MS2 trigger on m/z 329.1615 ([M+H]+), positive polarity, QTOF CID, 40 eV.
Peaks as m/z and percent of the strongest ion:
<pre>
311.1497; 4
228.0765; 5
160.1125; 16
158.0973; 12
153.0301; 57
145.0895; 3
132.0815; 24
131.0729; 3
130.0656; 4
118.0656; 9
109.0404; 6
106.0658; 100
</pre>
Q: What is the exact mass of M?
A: 328.1535
Q: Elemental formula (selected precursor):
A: C17H21N4O3+
Q: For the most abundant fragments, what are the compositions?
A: 311.1497 C17H19N4O2+, 160.1125 C11H14N+, 158.0973 C11H12N+, 153.0301 C6H5N2O3+, 132.0815 C9H10N+, 118.0656 C8H8N+, 109.0404 C5H5N2O+, 106.0658 C7H8N+
Q: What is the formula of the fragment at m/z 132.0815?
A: C9H10N+
Q: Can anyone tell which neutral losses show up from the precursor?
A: H2O (water) to 311.1497
Q: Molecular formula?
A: C17H20N4O3
Q: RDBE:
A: 10
Q: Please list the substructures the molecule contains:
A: carboxylic acid, amide, aniline nitrogen, benzene ring, pyrazole
Q: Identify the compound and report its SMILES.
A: N(CCC1CCc2ccccc2N1)C(=O)c1cc(C(=O)O)nn1C
